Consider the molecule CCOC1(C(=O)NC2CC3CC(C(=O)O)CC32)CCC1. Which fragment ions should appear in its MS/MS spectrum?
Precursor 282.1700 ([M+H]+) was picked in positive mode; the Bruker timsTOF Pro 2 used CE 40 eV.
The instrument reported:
Abundant (30-100%) | 98.0606 [C5H8NO+]	93.0702 [C7H9+]	91.0548 [C7H7+]	77.0390 [C6H5+]	71.0497 [C4H7O+]
Less abundant (5-30%) | 111.0805 [C7H11O+]	99.0807 [C6H11O+]
Low abundance (0-5%) | 121.0654 [C8H9O+]	99.0448 [C5H7O2+]	95.0866 [C7H11+]	83.0495 [C5H7O+]	81.0341 [C5H5O+]	79.0541 [C6H7+]	70.0655 [C4H8N+]
Collision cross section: 167.3
